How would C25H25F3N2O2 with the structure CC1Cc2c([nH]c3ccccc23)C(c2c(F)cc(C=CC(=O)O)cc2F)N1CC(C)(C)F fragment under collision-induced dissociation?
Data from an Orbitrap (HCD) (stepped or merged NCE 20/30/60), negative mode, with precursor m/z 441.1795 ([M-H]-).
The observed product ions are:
strong (>30%): 240.0812 278.0976 337.1696 441.1776
medium (5-30%): 252.0822 260.0875 357.1756 377.1810
